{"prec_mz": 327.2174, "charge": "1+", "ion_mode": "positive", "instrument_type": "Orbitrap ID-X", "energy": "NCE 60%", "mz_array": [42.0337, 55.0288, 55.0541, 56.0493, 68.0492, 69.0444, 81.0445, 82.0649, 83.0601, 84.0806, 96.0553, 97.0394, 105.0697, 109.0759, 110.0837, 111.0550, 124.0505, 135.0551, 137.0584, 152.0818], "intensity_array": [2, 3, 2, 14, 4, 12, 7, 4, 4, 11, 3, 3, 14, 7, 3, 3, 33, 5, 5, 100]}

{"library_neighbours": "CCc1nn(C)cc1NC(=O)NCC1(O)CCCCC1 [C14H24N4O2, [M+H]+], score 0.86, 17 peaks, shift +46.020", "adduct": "[M+H]+", "formula": "C19H26N4O", "diagnostic_ions": "84.0806 = tetrahydropyridinium (piperidine type)", "smiles": "CCc1nn(C)cc1NC(=O)N1CCC(c2ccccc2C)CC1"}
